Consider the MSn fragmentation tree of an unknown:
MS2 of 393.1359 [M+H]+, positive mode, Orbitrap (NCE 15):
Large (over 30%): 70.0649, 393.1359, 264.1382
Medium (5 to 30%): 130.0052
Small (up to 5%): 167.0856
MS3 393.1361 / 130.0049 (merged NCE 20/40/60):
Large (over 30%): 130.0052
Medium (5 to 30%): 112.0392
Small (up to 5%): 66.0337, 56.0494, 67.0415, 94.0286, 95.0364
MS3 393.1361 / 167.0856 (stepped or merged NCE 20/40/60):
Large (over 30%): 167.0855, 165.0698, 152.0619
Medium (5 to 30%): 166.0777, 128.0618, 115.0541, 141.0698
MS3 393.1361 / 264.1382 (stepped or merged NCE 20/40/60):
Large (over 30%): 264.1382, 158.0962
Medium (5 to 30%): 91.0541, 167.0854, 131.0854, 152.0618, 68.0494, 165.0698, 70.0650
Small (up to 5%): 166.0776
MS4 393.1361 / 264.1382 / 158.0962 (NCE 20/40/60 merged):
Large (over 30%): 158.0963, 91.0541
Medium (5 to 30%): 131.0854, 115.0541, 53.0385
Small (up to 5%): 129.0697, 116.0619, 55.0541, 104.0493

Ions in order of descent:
C23H22ClN2O2+, minus C18H17NO gives C5H5ClNO+
C23H22ClN2O2+, minus C10H11ClN2O2 gives C13H11+
C23H22ClN2O2+, minus C5H4ClNO gives C18H18NO+, minus C7H6O gives C11H12N+
Empirical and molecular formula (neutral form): C23H21ClN2O2
What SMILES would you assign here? O=C(C(c1ccccc1)c1ccccc1)N1CCC(Oc2ccncc2Cl)C1
